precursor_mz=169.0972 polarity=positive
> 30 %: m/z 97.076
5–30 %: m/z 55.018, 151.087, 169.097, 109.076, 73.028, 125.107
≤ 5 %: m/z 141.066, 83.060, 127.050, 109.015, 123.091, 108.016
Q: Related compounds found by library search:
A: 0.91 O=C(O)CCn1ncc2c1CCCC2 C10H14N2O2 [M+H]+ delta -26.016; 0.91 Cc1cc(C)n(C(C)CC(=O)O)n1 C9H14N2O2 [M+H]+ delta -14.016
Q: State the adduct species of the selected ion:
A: [M+H]+
Q: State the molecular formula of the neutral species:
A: C8H12N2O2
Q: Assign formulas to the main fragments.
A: 151.087 C8H11N2O+, 97.076 C5H9N2+, 55.018 C3H3O+
Q: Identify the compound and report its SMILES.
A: Cc1cc(C)n(CCC(=O)O)n1
Q: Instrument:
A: Orbitrap ID-X
Q: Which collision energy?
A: NCE 30
